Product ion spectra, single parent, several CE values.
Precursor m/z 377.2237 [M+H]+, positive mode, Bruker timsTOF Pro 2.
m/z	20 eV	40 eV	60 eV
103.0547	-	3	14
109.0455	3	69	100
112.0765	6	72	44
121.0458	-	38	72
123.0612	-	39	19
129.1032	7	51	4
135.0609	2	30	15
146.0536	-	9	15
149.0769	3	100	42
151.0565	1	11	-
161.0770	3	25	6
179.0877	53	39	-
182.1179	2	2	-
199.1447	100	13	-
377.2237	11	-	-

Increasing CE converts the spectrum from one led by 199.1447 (C10H19N2O2+) to one led by 109.0455 (C7H6F+).
Note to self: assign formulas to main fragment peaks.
199.1447 C10H19N2O2+; 179.0877 C11H12FO+; 161.0770 C11H10F+; 151.0565 C9H8FO+; 149.0769 C10H10F+; 146.0536 C10H7F+; 135.0609 C9H8F+; 129.1032 C6H13N2O+
Proposed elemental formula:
C21H29FN2O3
Propose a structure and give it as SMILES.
CC(C)C(=O)N1CCC(C(=O)NC2(c3ccc(F)cc3)CCOCC2)CC1
